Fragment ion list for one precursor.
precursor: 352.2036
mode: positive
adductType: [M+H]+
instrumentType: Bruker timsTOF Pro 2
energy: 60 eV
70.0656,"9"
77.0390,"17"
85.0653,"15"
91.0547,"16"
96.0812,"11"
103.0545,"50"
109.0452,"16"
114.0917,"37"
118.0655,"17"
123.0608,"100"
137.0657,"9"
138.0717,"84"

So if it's [M+H]+, the molecule itself is 352.2036 - 1.0073 = 351.1963 Da.
31 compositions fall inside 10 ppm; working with C18H26FN3O3 (+1.4 ppm; RDBE 7).
Given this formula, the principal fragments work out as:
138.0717 C8H9FN+, loss of C10H18N2O3
123.0608 C8H8F+, loss of C10H19N3O3
118.0655 C8H8N+, loss of C10H19FN2O3
114.0917 C6H12NO+, loss of C12H15FN2O2
103.0545 C8H7+, loss of C10H20FN3O3
Candidate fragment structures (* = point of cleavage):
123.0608 *Cc1ccc(F)c(C*)c1
Everything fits CN(C)Cc1cc(CNC(=O)CN2CCCCC(O)C2=O)ccc1F, a C18H26FN3O3 molecule.
